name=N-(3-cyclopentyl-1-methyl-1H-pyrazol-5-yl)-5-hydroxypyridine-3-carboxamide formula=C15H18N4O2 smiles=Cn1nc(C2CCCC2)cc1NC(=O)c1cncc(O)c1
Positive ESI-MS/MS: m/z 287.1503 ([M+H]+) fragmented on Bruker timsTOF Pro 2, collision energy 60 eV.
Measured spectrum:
66.034 2 C4H4N+
76.018 10 C5H2N+
81.044 3 C4H5N2+
94.029 100 C5H4NO+
98.071 19 C4H8N3+
122.024 8 C6H4NO2+
CCS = 177.6
